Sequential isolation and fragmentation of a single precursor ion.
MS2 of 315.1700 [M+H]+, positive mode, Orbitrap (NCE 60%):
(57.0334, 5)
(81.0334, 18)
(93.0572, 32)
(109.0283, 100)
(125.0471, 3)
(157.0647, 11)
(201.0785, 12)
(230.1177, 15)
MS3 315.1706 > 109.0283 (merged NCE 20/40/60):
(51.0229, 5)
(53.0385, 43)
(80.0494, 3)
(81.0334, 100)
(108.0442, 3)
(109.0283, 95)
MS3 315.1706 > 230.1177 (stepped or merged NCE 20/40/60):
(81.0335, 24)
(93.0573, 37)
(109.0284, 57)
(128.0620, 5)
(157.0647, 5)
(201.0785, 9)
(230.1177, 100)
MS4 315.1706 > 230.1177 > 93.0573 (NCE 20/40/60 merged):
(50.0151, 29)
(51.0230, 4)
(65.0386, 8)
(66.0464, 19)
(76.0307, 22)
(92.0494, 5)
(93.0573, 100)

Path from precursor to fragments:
C18H23N2O3+ -(C12H18N2O)-> C6H5O2+
C18H23N2O3+ -(C4H7NO)-> C14H16NO2+ -(C8H9O2)-> C6H7N+
{"formula": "C18H22N2O3", "smiles": "CCOc1ccc(Oc2ccc(NC(=O)C(C)CN)cc2)cc1"}
